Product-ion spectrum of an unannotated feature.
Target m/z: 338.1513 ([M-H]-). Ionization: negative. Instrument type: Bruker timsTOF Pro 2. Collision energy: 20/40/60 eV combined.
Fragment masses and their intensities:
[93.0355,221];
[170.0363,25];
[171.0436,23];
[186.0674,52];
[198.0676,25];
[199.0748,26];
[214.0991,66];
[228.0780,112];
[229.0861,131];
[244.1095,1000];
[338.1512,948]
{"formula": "C19H21N3O3", "smiles": "CC(COc1ccccc1)NC(=O)c1ccc2c(c1)NC(=O)CN2C", "name": "1-methyl-3-oxo-N-(1-phenoxypropan-2-yl)-1,2,3,4-tetrahydroquinoxaline-6-carboxamide"}
